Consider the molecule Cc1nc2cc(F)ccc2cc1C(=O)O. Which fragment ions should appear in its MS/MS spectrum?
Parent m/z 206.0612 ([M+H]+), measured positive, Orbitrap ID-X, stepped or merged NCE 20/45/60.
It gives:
dominant [above 30% of base peak]: 206.062; 133.045 | intermediate [5-30%]: 160.056; 162.072 | minor [below 5%]: 146.040; 161.064; 134.040; 164.051
